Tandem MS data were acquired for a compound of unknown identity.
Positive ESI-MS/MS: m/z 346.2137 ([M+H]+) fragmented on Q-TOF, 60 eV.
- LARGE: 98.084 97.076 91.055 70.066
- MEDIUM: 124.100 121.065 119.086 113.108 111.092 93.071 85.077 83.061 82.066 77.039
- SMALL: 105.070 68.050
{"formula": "C19H27N3O3", "smiles": "Cc1ccc(OCC(O)CN2CCN(Cc3cc(C)on3)CC2)cc1"}
